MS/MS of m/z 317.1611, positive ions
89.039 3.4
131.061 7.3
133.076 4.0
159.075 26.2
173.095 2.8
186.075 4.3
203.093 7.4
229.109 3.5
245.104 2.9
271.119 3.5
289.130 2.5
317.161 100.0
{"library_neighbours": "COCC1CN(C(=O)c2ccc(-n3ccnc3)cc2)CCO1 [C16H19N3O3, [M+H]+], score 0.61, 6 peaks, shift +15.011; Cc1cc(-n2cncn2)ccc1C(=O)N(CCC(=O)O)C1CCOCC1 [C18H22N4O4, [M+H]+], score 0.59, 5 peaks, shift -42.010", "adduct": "[M+H]+", "candidate_formulas": "C15H28Cl2F2 (+0.7 ppm), C16H20N4O3 (+0.9 ppm), C13H24ClF3N2O (+2.8 ppm), C16H20F4N2 (-7.7 ppm); 37 CHNOPSFCl formulas within 10 ppm", "formula": "C16H20N4O3", "precursor_ion": "C16H21N4O3+", "rdbe": "9", "name": "rac-N-[(3R,4S)-4-ethoxyoxolan-3-yl]-3-methyl-4-(1H-1,2,4-triazol-1-yl)benzamide", "smiles": "CCOC1COCC1NC(=O)c1ccc(-n2cncn2)c(C)c1", "instrument": "Bruker timsTOF Pro 2", "collision_energy": "stepped 20/40/60 eV", "ccs": "193.4"}
